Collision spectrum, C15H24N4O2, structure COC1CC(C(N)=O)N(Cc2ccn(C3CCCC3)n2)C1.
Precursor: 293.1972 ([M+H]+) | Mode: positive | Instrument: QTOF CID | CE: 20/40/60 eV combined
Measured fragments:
mass/charge      I(rel)
-----------------------
     81.045       0.918
     83.061       0.031
    149.108       1.000
    216.150       0.022
    248.176       0.587
    293.198       0.354
